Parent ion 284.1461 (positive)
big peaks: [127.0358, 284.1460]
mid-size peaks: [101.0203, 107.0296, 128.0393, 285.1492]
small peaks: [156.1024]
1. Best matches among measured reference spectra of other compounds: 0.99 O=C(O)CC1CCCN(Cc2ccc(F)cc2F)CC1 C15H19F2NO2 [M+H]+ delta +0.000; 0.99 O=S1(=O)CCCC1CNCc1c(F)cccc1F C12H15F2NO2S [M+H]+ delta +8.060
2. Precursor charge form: [M+H]+
3. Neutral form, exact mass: 283.1384
4. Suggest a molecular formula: C15H19F2NO2
5. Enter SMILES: O=C(O)CCC1CCN(Cc2ccc(F)cc2F)CC1
6. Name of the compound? 3-{1-[(2,4-difluorophenyl)methyl]piperidin-4-yl}propanoic acid
7. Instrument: Bruker timsTOF Pro 2
8. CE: stepped 20/40/60 eV
9. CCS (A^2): 165.7
